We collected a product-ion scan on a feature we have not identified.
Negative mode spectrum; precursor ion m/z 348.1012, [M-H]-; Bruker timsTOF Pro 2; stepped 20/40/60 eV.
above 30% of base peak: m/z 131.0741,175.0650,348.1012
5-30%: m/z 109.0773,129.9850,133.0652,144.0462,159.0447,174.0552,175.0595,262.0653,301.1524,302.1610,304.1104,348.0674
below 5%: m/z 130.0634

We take [M-H]-, so the intact neutral weighs 348.1012 + 1.0073 = 349.1085 Da.
Accurate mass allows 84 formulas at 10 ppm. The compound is C16H19N3O4S (-3.3 ppm, 9 rings plus double bonds).
The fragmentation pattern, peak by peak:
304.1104 C15H18N3O2S-, loss of carbon dioxide (CO2)
262.0653 C12H12N3O2S-, loss of C4H6O2
175.0650 C10H9NO2-, loss of C6H9N2O2S
131.0741 C9H9N-, loss of C7H9N2O4S
109.0773 C6H9N2-, loss of C10H9NO4S
Fragmentation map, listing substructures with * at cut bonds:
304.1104 *c1ccc2c(c1)CCCN2S(=O)(=O)c1cn(C(C)C)cn1
262.0653 *c1ccc2c(c1)CCCN2S(=O)(=O)c1cn(*)cn1
175.0650 *N1CCCc2cc(C(=O)O)ccc21
131.0741 *c1ccc2c(c1)CCCN2*
Conclusion: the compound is CC(C)n1cnc(S(=O)(=O)N2CCCc3cc(C(=O)O)ccc32)c1, formula C16H19N3O4S.
